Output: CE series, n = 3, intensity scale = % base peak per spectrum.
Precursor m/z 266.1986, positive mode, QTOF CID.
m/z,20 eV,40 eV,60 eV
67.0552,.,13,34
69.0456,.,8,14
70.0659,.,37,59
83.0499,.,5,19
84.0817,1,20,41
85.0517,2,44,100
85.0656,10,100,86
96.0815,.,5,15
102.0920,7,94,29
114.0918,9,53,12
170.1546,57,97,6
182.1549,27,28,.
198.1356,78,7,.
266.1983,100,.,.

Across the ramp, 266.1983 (C13H24N5O+) is the base peak at the low end and 85.0517 (C2H5N4+) at the high end.
1. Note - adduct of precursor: [M+H]+
2. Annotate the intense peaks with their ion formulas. 198.1356 C8H16N5O+; 182.1549 C11H20NO+; 170.1546 C10H20NO+; 114.0918 C6H12NO+; 102.0920 C5H12NO+; 96.0815 C6H10N+; 85.0656 C5H9O+; 85.0517 C2H5N4+
3. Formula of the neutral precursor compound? C13H23N5O
4. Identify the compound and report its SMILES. Cn1nnc(CN(CC2CCCO2)C2CCCC2)n1
